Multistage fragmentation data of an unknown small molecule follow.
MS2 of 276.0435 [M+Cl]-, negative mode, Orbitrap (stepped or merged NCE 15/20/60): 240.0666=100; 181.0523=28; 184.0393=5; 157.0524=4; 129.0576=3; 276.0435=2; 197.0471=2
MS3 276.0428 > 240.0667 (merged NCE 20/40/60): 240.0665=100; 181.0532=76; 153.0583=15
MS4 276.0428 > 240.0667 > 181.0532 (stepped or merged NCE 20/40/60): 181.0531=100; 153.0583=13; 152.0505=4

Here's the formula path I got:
C14H11ClNO3- -(ClH)-> C14H10NO3- -(C2H3O2)-> C12H7NO-
FORMULA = C14H11NO3
CLASS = Indoles and derivatives
NAME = Clausine E
SMILES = COC(=O)c1cc(O)c2[nH]c3ccccc3c2c1
REPORTED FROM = Clausena excavata, Clausena anisata, Clausena harmandiana and 1 more
